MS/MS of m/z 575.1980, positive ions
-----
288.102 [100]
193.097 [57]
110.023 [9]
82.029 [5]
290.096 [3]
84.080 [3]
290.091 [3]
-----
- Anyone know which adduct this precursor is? [2M+H]+
- Give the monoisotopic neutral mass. 287.0940
- Best-fit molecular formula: C11H17N3O4S
- Substructure-indicative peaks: 84.080 = tetrahydropyridinium (piperidine type)
- Please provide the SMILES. Cc1cc(C(=O)N2CCCC(NS(C)(=O)=O)C2)on1
- Instrument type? Bruker timsTOF Pro 2
- Which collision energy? 20/40/60 eV combined
- Collision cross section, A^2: 216.5
